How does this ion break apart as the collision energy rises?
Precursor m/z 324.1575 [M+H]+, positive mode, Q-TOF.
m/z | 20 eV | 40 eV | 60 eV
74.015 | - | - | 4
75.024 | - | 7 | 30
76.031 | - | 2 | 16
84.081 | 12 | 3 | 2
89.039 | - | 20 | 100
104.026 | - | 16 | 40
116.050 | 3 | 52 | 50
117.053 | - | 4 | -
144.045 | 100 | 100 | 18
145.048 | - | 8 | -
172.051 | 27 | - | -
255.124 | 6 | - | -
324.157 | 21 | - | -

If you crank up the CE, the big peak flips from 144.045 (C9H6NO+) to 89.039 (C7H5+).
- Write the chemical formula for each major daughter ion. 172.051 C9H6N3O+; 144.045 C9H6NO+; 116.050 C8H6N+; 104.026 C5H2N3+; 89.039 C7H5+; 84.081 C5H10N+; 76.031 C6H4+; 75.024 C6H3+
- What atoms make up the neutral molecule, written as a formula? C16H17N7O
- Canonical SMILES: O=C(c1ccc(-n2ccnn2)cc1)N1CCCCC1c1nnc[nH]1
